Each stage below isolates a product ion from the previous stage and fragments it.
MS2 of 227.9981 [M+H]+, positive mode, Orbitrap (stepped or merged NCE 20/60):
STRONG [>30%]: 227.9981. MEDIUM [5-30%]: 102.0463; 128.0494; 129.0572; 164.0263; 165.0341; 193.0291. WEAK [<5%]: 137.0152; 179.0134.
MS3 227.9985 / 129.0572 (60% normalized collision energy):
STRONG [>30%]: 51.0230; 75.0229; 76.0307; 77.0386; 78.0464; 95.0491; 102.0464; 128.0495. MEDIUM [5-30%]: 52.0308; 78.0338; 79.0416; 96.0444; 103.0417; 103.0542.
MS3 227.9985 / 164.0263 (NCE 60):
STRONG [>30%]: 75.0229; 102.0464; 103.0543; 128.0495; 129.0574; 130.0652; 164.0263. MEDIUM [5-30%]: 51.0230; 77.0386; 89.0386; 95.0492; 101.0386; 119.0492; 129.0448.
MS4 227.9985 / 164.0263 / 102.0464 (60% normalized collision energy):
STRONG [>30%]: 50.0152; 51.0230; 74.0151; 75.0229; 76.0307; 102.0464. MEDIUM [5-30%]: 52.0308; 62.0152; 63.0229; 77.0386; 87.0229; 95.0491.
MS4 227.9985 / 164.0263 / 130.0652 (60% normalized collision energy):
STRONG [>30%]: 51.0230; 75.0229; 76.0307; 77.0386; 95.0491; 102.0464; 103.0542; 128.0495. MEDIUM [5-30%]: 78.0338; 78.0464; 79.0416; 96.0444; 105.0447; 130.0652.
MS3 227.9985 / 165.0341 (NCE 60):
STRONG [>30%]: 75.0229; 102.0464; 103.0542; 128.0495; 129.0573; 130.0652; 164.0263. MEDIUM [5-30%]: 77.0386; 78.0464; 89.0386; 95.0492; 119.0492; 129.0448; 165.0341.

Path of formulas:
C10H8Cl2NO+, minus CHCl2O gives C9H7N+
C10H8Cl2NO+, minus CHClO gives C9H7ClN+
C10H8Cl2NO+, minus CClO gives C9H8ClN+
Question: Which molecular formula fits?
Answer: C10H7Cl2NO
Question: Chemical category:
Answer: Quinolines and derivatives / Haloquinolines
Question: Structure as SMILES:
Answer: Cc1ccc2c(Cl)cc(Cl)c(O)c2n1
Question: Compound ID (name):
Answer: Chlorquinaldol
